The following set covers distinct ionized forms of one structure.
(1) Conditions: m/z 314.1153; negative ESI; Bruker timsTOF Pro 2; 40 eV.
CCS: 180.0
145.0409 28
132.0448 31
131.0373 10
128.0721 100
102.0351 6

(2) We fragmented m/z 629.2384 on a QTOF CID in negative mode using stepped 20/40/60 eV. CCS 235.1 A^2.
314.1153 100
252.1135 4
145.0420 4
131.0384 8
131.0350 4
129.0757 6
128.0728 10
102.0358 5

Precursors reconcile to 315.1226 from 314.1153 as [M-H]-; 315.1228 from 629.2384 as [2M-H]-.
Formula	C16H17N3O4
Fragments	from the [2M-H]- precursor, 314.1153 C16H16N3O4-, 252.1135 C15H14N3O-, 145.0420 C8H5N2O-, 128.0728 C6H10NO2-
Smiles	O=C(O)C1CCCCN1C(=O)Cn1ncc2ccccc2c1=O
